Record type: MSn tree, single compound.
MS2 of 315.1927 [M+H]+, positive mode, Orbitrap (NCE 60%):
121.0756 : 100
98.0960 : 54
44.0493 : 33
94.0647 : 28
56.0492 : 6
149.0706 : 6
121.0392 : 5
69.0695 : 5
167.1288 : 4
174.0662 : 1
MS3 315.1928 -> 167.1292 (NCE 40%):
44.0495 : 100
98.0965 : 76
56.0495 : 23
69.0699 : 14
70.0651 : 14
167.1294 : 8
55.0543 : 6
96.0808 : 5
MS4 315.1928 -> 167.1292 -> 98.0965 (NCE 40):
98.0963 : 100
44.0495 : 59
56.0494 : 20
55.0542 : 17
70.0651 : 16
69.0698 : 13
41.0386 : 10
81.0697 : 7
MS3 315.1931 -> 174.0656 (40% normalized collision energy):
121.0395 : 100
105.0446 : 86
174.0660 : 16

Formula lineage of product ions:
C16H23N6O+ -(C8H8N2O)-> C8H15N4+ -(C2H3N3)-> C6H12N+
C16H23N6O+ -(C7H15N3)-> C9H8N3O+
Provide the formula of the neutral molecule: C16H22N6O
Tentative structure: O=C(C1CCc2cn[nH]c2C1)N1CCCC(Cn2ccnn2)C1
